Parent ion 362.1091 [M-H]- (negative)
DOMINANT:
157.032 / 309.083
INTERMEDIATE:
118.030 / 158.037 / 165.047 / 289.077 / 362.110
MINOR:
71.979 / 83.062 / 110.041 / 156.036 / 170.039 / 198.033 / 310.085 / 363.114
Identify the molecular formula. C16H18FN5O2S. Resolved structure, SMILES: CCCn1c(O)nnc1SCC(=O)N(CCC#N)c1ccccc1F. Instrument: Bruker timsTOF Pro 2. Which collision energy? 20/40/60 eV combined. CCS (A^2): 178.2.
